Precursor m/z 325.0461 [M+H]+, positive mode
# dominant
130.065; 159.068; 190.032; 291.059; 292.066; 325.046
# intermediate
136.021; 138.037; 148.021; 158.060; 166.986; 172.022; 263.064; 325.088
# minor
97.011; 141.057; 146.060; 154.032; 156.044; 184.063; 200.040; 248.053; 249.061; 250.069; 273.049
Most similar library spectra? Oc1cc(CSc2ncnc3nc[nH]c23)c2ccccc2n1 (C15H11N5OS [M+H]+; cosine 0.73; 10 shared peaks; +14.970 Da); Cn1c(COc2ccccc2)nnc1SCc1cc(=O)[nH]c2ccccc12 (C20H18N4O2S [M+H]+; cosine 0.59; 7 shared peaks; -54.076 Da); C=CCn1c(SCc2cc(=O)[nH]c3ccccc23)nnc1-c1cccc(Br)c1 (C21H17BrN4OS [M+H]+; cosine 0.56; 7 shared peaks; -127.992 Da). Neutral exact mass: 324.0391. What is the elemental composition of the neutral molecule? C17H12N2OS2. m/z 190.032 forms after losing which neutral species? C7H5NS. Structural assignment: s1c(SCc2cc(=O)[nH]c3ccccc23)nc2ccccc12. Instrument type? Orbitrap ID-X. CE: stepped or merged NCE 20/30/60.
